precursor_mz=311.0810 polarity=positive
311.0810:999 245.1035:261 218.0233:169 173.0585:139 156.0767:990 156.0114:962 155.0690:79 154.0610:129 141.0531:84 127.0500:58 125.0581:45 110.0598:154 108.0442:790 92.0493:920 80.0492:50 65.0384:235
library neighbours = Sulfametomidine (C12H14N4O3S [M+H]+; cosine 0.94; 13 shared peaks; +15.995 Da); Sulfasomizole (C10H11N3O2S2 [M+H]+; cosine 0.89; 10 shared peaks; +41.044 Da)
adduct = [M+H]+
formula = C12H14N4O4S
fragments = 218.0233 C6H8N3O4S+; 156.0767 C6H10N3O2+; 156.0114 C6H6NO2S+; 155.0690 C6H9N3O2+; 154.0610 C6H8N3O2+; 141.0531 C5H7N3O2+; 127.0500 C5H7N2O2+; 92.0493 C6H6N+
class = Benzene and substituted derivatives / Benzenesulfonamides
smiles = COc1cc(NS(=O)(=O)c2ccc(N)cc2)nc(OC)n1
name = sulfadimethoxine
instrument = Orbitrap ID-X
collision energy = NCE 20/30/60 merged
